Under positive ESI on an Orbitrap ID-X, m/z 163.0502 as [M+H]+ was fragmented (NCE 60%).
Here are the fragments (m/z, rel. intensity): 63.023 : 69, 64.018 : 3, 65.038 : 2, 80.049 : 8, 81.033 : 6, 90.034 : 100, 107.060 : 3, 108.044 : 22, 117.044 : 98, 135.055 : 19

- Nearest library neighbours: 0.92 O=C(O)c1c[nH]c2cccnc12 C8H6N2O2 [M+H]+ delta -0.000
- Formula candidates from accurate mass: C8H6N2O2 (0.0 ppm)
- Deduce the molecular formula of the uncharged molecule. C8H6N2O2
- Precursor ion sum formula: C8H7N2O2+
- Deduced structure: O=C(O)c1cc2cccn2cn1
